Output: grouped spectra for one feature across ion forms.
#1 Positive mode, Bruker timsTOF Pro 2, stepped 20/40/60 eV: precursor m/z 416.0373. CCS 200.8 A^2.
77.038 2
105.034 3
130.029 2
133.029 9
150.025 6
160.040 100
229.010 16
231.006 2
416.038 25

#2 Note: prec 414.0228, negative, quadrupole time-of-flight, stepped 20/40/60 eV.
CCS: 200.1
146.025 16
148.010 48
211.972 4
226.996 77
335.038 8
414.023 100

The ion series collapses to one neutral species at 415.0300 from 416.0373 as [M+H]+; 415.0301 from 414.0228 as [M-H]-.
formula	C18H13N3O5S2
fragments	from the [M+H]+ precursor, 229.010 C8H9N2O2S2+; 160.040 C9H6NO2+; 150.025 C7H6N2S+; 133.029 C8H5O2+; 105.034 C7H5O+
smiles	CS(=O)(=O)c1ccc2nc(NC(=O)CN3C(=O)c4ccccc4C3=O)sc2c1
name	2-(1,3-dioxo-2,3-dihydro-1H-isoindol-2-yl)-N-(6-methanesulfonyl-1,3-benzothiazol-2-yl)acetamide
